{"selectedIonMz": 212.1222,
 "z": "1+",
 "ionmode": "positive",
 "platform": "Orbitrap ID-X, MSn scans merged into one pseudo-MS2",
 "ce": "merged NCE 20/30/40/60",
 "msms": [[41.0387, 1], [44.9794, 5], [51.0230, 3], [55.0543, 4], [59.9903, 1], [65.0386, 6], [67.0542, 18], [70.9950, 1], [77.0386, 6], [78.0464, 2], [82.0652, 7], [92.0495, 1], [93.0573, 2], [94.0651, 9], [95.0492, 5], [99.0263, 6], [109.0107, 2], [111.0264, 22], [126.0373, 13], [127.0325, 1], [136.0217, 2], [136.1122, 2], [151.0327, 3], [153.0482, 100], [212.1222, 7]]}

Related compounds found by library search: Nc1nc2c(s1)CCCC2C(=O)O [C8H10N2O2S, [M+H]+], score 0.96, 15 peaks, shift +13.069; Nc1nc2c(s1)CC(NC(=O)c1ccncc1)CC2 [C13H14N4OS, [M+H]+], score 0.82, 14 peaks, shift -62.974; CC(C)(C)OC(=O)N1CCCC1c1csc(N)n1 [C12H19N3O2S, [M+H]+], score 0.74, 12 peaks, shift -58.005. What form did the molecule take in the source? [M+H]+. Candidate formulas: C7H18FN3OS (-2.5 ppm), C10H17N3S (+2.9 ppm), C9H19ClFNO (+4.8 ppm). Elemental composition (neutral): C10H17N3S. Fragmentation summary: 153.0482 C7H9N2S+; 126.0373 C6H8NS+; 82.0652 C5H8N+; 67.0542 C5H7+; 65.0386 C5H5+. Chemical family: Organic nitrogen compounds > Organonitrogen compounds > Amines. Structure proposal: CCCNC1CCc2nc(N)sc2C1.
